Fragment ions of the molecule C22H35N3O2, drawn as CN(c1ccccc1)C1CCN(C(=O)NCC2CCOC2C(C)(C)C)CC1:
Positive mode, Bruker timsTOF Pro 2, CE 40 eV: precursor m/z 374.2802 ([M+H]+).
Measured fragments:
strong (>30%): 189.103 84.082 146.097
medium (5-30%): 110.061 217.134 184.134 172.113 139.087
weak (<5%): 100.077 134.061 142.124 139.112 132.081 108.082 127.088 133.089
Collision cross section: 189.0
